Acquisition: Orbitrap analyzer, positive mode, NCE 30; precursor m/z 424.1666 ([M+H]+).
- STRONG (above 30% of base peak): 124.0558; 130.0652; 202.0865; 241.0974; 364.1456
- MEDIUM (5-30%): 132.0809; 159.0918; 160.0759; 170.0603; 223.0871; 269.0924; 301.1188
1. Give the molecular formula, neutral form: C23H22FN3O4
2. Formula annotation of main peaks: 364.1456 C21H19FN3O2+; 241.0974 C14H13N2O2+; 202.0865 C12H12NO2+; 130.0652 C9H8N+; 124.0558 C7H7FN+
3. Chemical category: Peptidomimetics / Hybrid peptides
4. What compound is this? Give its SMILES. COC(=O)C(Cc1c[nH]c2ccccc12)NC(=O)C1CC(=O)N(c2ccccc2F)C1
5. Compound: EiM08-09419
